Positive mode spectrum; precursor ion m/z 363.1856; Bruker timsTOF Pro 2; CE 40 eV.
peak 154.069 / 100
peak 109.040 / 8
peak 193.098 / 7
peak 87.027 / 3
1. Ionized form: [M+H]+
2. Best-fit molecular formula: C18H26N4O2S
3. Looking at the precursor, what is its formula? C18H27N4O2S+
4. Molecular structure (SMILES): Cc1nc(C(C)(C)NC(=O)c2cnn(C3CCOCC3)c2C)sc1C
